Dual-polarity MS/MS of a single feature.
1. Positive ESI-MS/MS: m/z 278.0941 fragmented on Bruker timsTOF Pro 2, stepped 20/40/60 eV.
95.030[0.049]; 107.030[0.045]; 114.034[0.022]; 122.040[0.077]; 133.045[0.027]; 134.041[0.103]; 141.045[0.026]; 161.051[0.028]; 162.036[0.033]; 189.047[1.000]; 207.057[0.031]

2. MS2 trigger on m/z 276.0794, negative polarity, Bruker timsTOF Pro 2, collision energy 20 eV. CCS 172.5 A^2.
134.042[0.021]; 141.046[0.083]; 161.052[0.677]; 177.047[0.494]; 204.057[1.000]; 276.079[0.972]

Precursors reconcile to 277.0868 from 278.0941 as [M+H]+, 277.0867 from 276.0794 as [M-H]-.
formula: C13H12FN3O3
fragments: from the [M+H]+ precursor, 189.047 C10H6FN2O+; 95.030 C6H4F+
smiles: O=C(O)CCNC(=O)c1cnn(-c2ccccc2F)c1
